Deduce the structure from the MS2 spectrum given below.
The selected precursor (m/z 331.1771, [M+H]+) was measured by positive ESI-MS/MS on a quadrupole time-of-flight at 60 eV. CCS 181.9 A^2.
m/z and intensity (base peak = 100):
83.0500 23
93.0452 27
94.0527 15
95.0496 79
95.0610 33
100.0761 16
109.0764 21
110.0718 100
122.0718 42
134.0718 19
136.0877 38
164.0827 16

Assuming [M+H]+, subtracting the adduct gives 331.1771 - 1.0073 = 330.1698 Da for the neutral.
Within 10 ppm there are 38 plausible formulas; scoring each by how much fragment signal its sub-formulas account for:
C10H22N10OS -0.2 ppm, 100%
C14H23FN4O4 -1.5 ppm, 100%
C17H22N4O3 +1.9 ppm, 100%
C12H23ClN8O +4.5 ppm, 100%
C11H23N8O2P +5.0 ppm, 100%
Candidate C17H22N4O3 preferred (+1.9 ppm, RDBE 9); candidates such as C10H22N10OS achieve the same coverage only with more heteroatom kinds.
How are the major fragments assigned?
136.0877 C7H10N3+, loss of C10H13NO3
122.0718 C6H8N3+, loss of C11H15NO3
110.0718 C5H8N3+, loss of C12H15NO3
95.0610 C5H7N2+, loss of C12H16N2O3
95.0496 C6H7O+, loss of C11H16N4O2
All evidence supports C17H22N4O3 with the connectivity Cc1nccc(NC2COCCC2NC(=O)Cc2occc2C)n1.
Why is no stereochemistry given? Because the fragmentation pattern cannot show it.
